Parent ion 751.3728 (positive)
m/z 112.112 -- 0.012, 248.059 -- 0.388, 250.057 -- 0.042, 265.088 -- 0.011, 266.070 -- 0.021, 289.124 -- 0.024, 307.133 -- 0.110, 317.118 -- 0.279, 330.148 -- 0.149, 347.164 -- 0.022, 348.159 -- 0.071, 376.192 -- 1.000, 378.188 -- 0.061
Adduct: [2M+H]+
Formula: C19H26ClN5O
Smiles: n1c(C(=O)N(CCC)C2CCNC2)nn(-c2ccccc2Cl)c1C(C)C
Name: 1-(2-chlorophenyl)-5-(propan-2-yl)-N-propyl-N-(pyrrolidin-3-yl)-1H-1,2,4-triazole-3-carboxamide
Instrument: Bruker timsTOF Pro 2
Collision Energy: 60 eV
Ccs: 285.4
